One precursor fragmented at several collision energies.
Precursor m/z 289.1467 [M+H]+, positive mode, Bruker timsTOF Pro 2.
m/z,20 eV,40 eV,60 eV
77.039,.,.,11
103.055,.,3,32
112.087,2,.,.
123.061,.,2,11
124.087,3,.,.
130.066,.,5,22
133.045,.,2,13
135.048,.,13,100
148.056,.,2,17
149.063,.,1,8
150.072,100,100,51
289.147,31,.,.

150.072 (C9H9FN+) is most intense at low collision energy but is overtaken by 135.048 (C8H6FN+) at high collision energy.
1. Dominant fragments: 150.072 C9H9FN+, 148.056 C9H7FN+, 135.048 C8H6FN+, 133.045 C9H6F+, 130.066 C9H8N+, 123.061 C8H8F+, 103.055 C8H7+
2. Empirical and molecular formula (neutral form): C15H17FN4O
3. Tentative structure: Cc1cc(NC(=O)CN2CCc3ccc(F)cc32)n(C)n1
